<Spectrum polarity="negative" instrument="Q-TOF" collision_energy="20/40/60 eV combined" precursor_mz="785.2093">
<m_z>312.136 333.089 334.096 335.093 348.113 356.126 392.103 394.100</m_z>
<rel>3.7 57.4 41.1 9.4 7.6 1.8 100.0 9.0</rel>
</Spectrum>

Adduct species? [2M-H]-. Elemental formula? C18H20ClN3O5. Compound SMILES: Cc1cc(C(=O)Nc2ccc(OCC(=O)O)c(Cl)c2)n(C2CCOCC2)n1. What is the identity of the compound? 2-{2-chloro-4-[3-methyl-1-(oxan-4-yl)-1H-pyrazole-5-amido]phenoxy}acetic acid.
